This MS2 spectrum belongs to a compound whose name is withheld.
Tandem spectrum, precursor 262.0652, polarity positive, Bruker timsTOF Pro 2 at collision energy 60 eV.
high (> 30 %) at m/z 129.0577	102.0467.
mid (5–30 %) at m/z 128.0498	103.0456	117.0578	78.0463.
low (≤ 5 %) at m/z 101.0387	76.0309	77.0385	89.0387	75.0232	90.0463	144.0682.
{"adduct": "[M+H]+", "formula": "C12H11N3O2S", "smiles": "CC(C#N)NS(=O)(=O)c1cccc2ncccc12"}
